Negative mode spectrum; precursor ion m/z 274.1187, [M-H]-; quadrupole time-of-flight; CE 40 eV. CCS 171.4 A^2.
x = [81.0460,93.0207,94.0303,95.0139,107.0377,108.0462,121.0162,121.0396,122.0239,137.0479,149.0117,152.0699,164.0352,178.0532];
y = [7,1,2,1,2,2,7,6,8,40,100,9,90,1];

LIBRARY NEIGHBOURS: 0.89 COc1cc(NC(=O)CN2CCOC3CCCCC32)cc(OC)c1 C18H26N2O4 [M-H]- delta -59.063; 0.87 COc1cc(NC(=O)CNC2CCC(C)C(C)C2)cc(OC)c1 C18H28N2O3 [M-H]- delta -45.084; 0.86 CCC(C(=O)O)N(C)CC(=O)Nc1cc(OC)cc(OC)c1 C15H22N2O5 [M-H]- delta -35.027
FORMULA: C14H17N3O3
FRAGMENTS: 164.0352 C8H6NO3-; 152.0699 C8H10NO2-; 137.0479 C7H7NO2-
SMILES: COc1cc(NC(=O)Cn2cc(C)cn2)cc(OC)c1
NAME: N-(3,5-dimethoxyphenyl)-2-(4-methyl-1H-pyrazol-1-yl)acetamide
